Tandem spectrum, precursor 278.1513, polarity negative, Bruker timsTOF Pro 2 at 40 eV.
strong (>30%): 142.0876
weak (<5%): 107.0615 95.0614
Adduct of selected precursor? [M-H]-
What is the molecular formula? C14H21N3O3
Annotated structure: Cc1cc(C)n(CC(=O)NC2(C(=O)O)CCCCC2)n1
